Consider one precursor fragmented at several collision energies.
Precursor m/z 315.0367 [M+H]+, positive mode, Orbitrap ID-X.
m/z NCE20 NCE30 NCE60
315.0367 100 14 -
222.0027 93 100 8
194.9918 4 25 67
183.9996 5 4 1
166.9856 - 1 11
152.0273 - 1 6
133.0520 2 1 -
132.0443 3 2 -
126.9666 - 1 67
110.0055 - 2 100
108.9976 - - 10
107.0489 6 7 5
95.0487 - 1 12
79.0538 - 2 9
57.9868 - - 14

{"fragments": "222.0027 C8H6N4S2+, 95.0487 C6H7O+", "formula": "C14H10N4OS2", "smiles": "c1ccc(OCc2nn3c(-c4cccs4)nnc3s2)cc1", "name": "6-(phenoxymethyl)-3-(thiophen-2-yl)[1,2,4]triazolo[3,4-b][1,3,4]thiadiazole"}
